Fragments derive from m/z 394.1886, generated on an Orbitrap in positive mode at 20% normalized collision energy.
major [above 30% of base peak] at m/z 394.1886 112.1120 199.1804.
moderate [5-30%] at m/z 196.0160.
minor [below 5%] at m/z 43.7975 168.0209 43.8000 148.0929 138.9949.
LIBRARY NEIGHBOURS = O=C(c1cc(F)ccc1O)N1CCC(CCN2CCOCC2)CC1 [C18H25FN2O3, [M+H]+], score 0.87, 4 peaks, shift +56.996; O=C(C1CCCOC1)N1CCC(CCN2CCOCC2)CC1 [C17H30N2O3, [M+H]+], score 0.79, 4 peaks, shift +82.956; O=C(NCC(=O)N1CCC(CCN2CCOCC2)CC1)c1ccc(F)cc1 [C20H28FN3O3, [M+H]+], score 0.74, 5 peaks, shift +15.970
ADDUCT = [M+H]+
CANDIDATE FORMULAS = C16H26F3N5OS (+0.8 ppm), C18H32FNO3S2 (+1.4 ppm), C20H28ClN3O3 (-1.5 ppm), C21H31NO2S2 (+4.3 ppm); 41 CHNOPSFCl formulas within 5 ppm
FORMULA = C20H28ClN3O3
SMILES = O=C(NCC(=O)N1CCC(CCN2CCOCC2)CC1)c1cccc(Cl)c1
